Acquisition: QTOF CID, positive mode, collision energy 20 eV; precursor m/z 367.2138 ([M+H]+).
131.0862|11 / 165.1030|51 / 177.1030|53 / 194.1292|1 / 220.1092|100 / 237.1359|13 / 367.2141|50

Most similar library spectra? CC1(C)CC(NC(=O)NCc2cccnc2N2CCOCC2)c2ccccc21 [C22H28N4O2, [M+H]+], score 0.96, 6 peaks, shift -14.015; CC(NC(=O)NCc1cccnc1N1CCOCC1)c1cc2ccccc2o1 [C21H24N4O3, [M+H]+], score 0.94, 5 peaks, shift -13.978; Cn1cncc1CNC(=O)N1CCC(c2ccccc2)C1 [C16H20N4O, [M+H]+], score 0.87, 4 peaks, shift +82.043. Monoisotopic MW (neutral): 366.2056. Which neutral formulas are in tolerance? C18H35FO2S2 (+0.7 ppm), C11H27FN10OS (-2.4 ppm), C21H26N4O2 (+2.6 ppm), C13H30N6O4S (+4.4 ppm), C17H32ClFN2O3 (-5.5 ppm); 41 CHNOPSFCl formulas within 10 ppm. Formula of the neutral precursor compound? C21H26N4O2. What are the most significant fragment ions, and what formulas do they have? 237.1359 C11H17N4O2+; 220.1092 C11H14N3O2+; 177.1030 C10H13N2O+; 165.1030 C9H13N2O+; 131.0862 C10H11+. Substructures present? urea; benzene ring; pyridine; morpholine. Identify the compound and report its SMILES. O=C(NCc1cccnc1N1CCOCC1)NC1CCCc2ccccc21.
